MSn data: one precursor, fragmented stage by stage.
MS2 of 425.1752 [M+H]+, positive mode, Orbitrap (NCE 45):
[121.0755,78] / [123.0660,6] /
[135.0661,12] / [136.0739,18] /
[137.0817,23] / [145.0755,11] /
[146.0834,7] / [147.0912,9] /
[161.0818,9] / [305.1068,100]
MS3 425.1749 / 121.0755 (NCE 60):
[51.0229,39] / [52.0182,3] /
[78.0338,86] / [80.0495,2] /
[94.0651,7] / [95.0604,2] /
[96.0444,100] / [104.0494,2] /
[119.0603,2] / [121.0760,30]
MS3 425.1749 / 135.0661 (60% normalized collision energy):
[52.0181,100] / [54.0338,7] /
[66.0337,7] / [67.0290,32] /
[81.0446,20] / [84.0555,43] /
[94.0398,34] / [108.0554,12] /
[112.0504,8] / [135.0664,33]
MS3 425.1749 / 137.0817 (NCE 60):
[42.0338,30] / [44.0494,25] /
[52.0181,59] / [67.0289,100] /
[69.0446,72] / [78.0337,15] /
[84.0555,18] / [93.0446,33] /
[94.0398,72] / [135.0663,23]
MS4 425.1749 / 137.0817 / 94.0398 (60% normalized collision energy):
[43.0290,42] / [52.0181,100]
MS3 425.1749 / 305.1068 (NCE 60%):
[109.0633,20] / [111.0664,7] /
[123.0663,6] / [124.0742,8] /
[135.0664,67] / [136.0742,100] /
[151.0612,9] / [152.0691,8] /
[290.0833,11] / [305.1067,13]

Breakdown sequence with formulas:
C21H25N6O2S+, minus C14H16N4O2S gives C7H9N2+
C21H25N6O2S+, minus C15H18N2O2S gives C6H7N4+
C21H25N6O2S+, minus C15H16N2O2S gives C6H9N4+, minus C2H5N gives C4H4N3+
C21H25N6O2S+, minus C7H8N2 gives C14H17N4O2S+
FORMULA: C21H24N6O2S
SMILES: CCc1ccc(S(=O)(=O)c2cnc(N3CCN(c4ccccn4)CC3)nc2N)cc1
NAME: 5-(4-ETHYLBENZENESULFONYL)-2-[4-(PYRIDIN-2-YL)PIPERAZIN-1-YL]PYRIMIDIN-4-AMINE
